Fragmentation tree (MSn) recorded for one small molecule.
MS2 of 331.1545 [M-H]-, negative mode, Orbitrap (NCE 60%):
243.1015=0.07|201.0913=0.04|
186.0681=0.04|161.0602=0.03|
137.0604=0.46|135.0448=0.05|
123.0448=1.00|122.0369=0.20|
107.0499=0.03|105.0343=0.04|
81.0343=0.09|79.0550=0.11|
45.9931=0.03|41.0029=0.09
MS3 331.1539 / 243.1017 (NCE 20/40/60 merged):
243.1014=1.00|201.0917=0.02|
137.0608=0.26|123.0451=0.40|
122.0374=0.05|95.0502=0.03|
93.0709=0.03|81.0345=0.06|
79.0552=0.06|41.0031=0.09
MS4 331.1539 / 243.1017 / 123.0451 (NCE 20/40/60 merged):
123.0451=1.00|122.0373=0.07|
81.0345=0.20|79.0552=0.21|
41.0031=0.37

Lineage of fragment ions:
C19H23O5-, minus C4H8O2 gives C15H15O3-, minus C8H8O gives C7H7O2-
{"formula": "C19H24O5", "class": "Diphenylethers", "smiles": "Cc1cc(O)cc(Oc2cc(C)c(CC(O)C(C)(C)O)c(O)c2)c1"}
